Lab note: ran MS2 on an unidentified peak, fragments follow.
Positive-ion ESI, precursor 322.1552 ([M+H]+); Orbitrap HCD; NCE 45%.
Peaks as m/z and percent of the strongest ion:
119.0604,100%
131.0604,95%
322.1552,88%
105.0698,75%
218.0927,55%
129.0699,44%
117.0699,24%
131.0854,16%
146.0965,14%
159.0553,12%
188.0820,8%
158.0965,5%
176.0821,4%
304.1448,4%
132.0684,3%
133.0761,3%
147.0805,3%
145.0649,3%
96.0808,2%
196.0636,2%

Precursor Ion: C19H20N3O2+
Fragments: 218.0927 C11H12N3O2+, 131.0604 C8H7N2+, 129.0699 C10H9+, 119.0604 C7H7N2+, 105.0698 C8H9+
Formula: C19H19N3O2
Rdbe: 12
Groups: amide; benzene ring; imidazole
Smiles: O=C(Cn1cnc2ccccc21)NCC1Cc2ccccc2CO1
